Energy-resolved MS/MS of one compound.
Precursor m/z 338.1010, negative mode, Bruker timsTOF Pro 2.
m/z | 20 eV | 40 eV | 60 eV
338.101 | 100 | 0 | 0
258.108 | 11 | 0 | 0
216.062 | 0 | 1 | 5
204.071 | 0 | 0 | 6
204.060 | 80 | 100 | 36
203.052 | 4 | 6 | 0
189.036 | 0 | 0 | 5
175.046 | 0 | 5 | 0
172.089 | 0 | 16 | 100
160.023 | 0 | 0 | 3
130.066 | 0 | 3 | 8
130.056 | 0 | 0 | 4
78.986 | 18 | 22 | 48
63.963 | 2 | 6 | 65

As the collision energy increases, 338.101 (C15H20N3O2S2-) gives way to 172.089 (C10H10N3-) as the dominant ion.
{"adduct": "[M-H]-", "fragments": "258.108 C14H16N3S-, 204.060 C10H10N3S-, 172.089 C10H10N3-, 78.986 CH3O2S-, 63.963 O2S-", "formula": "C15H21N3O2S2", "smiles": "CCc1ccc(-c2nnc(SCC(C)CS(C)(=O)=O)[nH]2)cc1"}
